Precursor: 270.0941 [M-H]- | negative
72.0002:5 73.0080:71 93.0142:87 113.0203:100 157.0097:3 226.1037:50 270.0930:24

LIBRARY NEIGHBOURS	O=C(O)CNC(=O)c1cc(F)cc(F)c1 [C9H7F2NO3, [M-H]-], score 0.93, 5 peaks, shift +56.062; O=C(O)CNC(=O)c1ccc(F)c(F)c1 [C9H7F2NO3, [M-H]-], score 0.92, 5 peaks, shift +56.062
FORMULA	C13H15F2NO3
FRAGMENTS	226.1037 C12H14F2NO-; 113.0203 C6H3F2-; 93.0142 C6H2F-; 73.0080 C6H-; 72.0002 C6-
RDBE	6
NAME	2-[(3,4-DIFLUOROPHENYL)FORMAMIDO]-4-METHYLPENTANOIC ACID
SMILES	CC(C)CC(NC(=O)c1ccc(F)c(F)c1)C(=O)O
INSTRUMENT	Orbitrap ID-X, MSn scans merged into one pseudo-MS2
COLLISION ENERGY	merged NCE 20/30/40/60
